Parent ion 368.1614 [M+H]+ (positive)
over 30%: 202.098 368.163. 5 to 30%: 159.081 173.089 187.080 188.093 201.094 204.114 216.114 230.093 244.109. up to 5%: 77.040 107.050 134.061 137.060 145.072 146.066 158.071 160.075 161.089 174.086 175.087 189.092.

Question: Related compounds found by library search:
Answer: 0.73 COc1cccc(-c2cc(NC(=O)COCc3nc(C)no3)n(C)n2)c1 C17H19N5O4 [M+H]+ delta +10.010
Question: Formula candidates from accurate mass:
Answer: C20H21N3O4 (+2.5 ppm), C13H26FN5O2S2 (+8.0 ppm), C17H22F5NO2 (-8.0 ppm), C10H22ClF4N7O (+8.4 ppm), C18H20F3N3O2 (+9.2 ppm); 72 CHNOPSFCl formulas within 10 ppm
Question: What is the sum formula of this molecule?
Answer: C20H21N3O4
Question: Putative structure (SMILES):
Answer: COc1cccc(OCC(=O)Nc2cc(-c3cccc(OC)c3)nn2C)c1
Question: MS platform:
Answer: Bruker timsTOF Pro 2
Question: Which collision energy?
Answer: 20/40/60 eV combined
Question: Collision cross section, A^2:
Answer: 197.2
